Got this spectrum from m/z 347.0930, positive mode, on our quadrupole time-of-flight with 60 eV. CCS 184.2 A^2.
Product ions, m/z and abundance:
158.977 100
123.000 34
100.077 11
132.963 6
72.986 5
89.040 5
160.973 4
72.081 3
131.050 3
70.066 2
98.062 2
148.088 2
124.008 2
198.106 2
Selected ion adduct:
[M+H]+
Assigned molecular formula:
C15H20Cl2N2O3
What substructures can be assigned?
amide; alcohol; tertiary amine; benzene ring; morpholine; aryl chloride
Molecular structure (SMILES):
CN1CCOC(C(=O)N(CCO)Cc2ccc(Cl)c(Cl)c2)C1
